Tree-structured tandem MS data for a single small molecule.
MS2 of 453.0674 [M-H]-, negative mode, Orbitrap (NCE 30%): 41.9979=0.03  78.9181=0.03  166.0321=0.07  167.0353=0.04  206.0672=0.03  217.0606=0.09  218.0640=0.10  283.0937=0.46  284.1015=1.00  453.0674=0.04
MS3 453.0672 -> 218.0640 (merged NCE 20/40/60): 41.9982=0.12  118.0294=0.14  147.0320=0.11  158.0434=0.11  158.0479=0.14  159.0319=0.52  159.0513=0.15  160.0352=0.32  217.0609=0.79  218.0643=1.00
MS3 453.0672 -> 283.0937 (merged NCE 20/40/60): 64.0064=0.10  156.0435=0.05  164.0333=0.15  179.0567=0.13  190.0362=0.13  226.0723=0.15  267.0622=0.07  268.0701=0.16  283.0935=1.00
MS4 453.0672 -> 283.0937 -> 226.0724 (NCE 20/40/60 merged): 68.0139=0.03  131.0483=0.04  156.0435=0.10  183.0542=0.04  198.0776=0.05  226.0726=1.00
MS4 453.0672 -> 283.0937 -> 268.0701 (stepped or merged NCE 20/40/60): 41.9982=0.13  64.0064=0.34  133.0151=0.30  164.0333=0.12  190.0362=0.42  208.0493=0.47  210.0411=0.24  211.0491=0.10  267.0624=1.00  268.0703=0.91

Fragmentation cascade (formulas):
C20H18BrN6O2- -(C7H7Br)-> C13H11N6O2- -(C2H3NO)-> C11H8N5O-
C20H18BrN6O2- -(C7H7Br)-> C13H11N6O2- -(CH3)-> C12H8N6O2-
Q: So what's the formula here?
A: C20H19BrN6O2
Q: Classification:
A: Imidazopyrimidines / Purines and purine derivatives
Q: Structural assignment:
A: Cn1c(=O)c2c(nc(NCc3cccnc3)n2Cc2cccc(Br)c2)n(C)c1=O
Q: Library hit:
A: 7-[(3-bromophenyl)methyl]-1,3-dimethyl-8-(3-pyridinylmethylamino)purine-2,6-dione
